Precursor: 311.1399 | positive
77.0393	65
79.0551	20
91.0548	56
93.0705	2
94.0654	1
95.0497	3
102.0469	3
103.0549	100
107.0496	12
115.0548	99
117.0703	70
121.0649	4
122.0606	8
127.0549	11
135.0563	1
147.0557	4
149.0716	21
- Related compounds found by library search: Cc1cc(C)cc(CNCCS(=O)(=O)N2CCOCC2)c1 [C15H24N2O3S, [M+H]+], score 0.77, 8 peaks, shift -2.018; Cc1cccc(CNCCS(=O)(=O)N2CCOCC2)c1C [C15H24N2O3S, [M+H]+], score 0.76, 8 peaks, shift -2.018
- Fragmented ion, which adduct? [M+H]+
- Best-fit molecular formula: C18H18N2O3
- Which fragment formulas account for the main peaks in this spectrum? 117.0703 C9H9+, 115.0548 C9H7+, 103.0549 C8H7+
- Deduced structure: Cc1cc(-c2noc(CC(O)Cc3ccccc3)n2)ccc1O
- Instrument: Bruker timsTOF Pro 2
- Collision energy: 60 eV
- CCS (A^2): 171.1
